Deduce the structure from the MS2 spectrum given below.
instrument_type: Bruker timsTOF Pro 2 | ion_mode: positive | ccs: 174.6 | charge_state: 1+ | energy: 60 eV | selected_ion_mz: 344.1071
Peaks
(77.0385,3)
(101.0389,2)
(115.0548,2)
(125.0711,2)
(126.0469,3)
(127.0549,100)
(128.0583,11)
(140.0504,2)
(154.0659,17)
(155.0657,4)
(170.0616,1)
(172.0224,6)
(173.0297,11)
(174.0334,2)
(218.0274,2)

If [M+H]+ is correct, the neutral compound is 344.1071 - 1.0073 = 343.0998 Da.
Taking C17H17N3O3S from the 78 candidates at 10 ppm (+2.2 ppm error, RDBE 11).
Key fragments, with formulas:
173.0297 C10H7NS+, loss of C7H11N2O3
172.0224 C10H6NS+, loss of C7H12N2O3
154.0659 C11H8N+, loss of C6H10N2O3S
127.0549 C10H7+, loss of C7H11N3O3S
77.0385 C6H5+, loss of C11H13N3O3S; phenyl
These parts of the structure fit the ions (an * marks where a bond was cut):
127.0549 *c1cccc2cccc(*)c12
Output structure c1ccc2c3c(cccc13)S(=O)(=O)N2Cc1nc(C(C)(C)C)no1, formula C17H17N3O3S.
